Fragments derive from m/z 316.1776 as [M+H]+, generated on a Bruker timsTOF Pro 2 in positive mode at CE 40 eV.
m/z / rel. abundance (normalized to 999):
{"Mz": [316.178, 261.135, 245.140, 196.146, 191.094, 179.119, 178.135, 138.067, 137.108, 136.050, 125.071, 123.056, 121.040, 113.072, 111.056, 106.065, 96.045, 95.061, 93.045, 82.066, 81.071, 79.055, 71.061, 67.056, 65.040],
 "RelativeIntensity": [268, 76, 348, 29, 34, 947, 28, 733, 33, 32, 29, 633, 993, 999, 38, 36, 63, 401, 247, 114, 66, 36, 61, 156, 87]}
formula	C16H21N5O2
groups	amide
smiles	CCc1nnc(CC2CCC(NC(=O)c3ccnnc3C)C2)o1
